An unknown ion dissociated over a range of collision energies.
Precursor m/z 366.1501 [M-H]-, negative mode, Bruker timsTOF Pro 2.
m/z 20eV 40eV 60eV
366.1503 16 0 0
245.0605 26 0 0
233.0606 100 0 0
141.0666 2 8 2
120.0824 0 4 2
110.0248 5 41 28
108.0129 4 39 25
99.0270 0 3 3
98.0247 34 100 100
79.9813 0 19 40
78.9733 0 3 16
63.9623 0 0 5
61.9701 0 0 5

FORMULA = C17H25N3O4S
SMILES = CCS(=O)(=O)NCCNC(=O)C1CC(=O)N(c2cccc(C)c2C)C1
NAME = 1-(2,3-dimethylphenyl)-N-(2-ethanesulfonamidoethyl)-5-oxopyrrolidine-3-carboxamide
